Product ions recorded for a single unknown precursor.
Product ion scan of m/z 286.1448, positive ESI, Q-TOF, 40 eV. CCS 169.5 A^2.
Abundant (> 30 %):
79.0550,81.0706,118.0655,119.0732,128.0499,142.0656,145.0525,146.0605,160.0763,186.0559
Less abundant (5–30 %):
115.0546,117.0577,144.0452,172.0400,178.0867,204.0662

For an [M+H]+ ion, the uncharged species has mass 286.1448 - 1.0073 = 285.1375 Da.
At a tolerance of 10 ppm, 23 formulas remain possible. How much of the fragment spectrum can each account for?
C10H19N7OS +1.2 ppm, 80%
C8H21FN5O3P +3.2 ppm, 85%
C17H19NO3 +3.6 ppm, 100%
C7H17F2N7O3 +5.0 ppm, 77%
On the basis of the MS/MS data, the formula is C17H19NO3 (+3.6 ppm; 9 rings and double bonds).
Product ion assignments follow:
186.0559 C11H8NO2+, loss of C6H12O
160.0763 C10H10NO+, loss of C7H10O2
146.0605 C9H8NO+, loss of C8H12O2
145.0525 C9H7NO+, loss of C8H13O2
142.0656 C10H8N+, loss of C7H12O3
128.0499 C9H6N+, loss of C8H14O3
119.0732 C8H9N+, loss of C9H11O3
118.0655 C8H8N+, loss of C9H12O3
81.0706 C6H9+, loss of C11H11NO3
Cleavage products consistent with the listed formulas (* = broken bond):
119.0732 *c1ccc2c(c1)CCN2*
118.0655 *c1ccc2c(c1)CCN2*
81.0706 *C1CC=CCC1
Hence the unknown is COC(=O)c1ccc2c(c1)CCN2C(=O)C1CC=CCC1, corresponding to C17H19NO3.
